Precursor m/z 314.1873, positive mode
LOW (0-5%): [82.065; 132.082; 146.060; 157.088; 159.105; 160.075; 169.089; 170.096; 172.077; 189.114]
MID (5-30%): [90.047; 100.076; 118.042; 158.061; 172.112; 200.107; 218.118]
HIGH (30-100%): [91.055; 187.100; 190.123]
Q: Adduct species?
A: [M+H]+
Q: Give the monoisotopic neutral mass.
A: 313.1790
Q: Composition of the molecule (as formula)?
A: C18H23N3O2
Q: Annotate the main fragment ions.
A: 190.123 C12H16NO+, 187.100 C12H13NO+, 91.055 C7H7+
Q: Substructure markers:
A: 91.055 = benzyl/tropylium
Q: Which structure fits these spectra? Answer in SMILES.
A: Cc1cc(C)n(Cc2ccc(C(=O)N3CCC(CO)C3)cc2)n1
Q: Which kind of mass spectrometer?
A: Bruker timsTOF Pro 2
Q: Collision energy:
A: 40 eV
Q: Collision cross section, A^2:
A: 185.3
